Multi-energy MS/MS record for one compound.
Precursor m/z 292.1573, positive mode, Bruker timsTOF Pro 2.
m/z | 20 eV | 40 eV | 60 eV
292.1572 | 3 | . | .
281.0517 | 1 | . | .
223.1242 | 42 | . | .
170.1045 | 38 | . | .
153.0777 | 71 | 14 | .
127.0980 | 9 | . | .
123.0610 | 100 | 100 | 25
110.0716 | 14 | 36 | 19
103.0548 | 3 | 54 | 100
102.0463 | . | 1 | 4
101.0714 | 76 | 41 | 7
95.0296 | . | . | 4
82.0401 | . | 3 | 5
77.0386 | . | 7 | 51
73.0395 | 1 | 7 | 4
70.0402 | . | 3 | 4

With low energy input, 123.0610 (C8H8F+) is the prominent product ion; with high energy input, 103.0548 (C8H7+) is.
Which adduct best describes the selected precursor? [M+H]+. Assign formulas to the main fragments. 223.1242 C12H16FN2O+, 170.1045 C6H12N5O+, 153.0777 C6H9N4O+, 123.0610 C8H8F+, 110.0716 C5H8N3+, 103.0548 C8H7+, 101.0714 C4H9N2O+, 77.0386 C6H5+. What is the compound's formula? C14H18FN5O. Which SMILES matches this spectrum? CC(NC(=O)NCCCn1cncn1)c1ccc(F)cc1.
